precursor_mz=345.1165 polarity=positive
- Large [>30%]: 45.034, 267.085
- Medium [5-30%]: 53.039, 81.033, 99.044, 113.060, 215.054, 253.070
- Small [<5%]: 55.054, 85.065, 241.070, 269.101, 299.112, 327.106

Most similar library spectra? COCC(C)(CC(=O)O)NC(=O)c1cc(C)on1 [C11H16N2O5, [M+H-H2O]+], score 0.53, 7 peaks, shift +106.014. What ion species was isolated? [M+H]+. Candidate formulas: C12H12N10O3 (-0.5 ppm), C14H15F3N4O3 (-1.2 ppm), C17H14F2N4O2 (+2.2 ppm), C9H18F6N4OS (-3.9 ppm), C10H25N4O3PS2 (-3.9 ppm); 42 CHNOPSFCl formulas within 5 ppm. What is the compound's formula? C14H15F3N4O3. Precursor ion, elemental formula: C14H16F3N4O3+. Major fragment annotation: 267.085 C12H10F3N4+, 253.070 C11H8F3N4+, 215.054 C8H6F3N4+, 113.060 C6H9O2+, 99.044 C5H7O2+, 81.033 C5H5O+, 53.039 C4H5+, 45.034 C2H5O+. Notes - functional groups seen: carboxylic acid, methoxy, pyrrolidine, pyrazole, trifluoromethyl. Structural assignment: n1c(C(F)(F)F)cc2c(N3CCC(COC)(C(=O)O)C3)nccn12. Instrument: Orbitrap ID-X. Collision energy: NCE 45.
